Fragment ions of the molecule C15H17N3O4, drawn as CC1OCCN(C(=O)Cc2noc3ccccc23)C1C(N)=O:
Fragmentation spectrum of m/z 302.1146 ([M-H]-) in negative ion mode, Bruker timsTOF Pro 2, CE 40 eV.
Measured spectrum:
93.0329	473	C6H5O-
101.0283	23	C7H3N-
112.0403	187	C5H6NO2-
118.0292	999	C7H4NO-
121.0302	317	C7H5O2-
132.0447	146	C8H6NO-
137.0423	100
169.0623	189	C7H9N2O3-
213.0287	183	C11H5N2O3-
228.0794	287	C12H10N3O2-
CCS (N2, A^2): 179.4
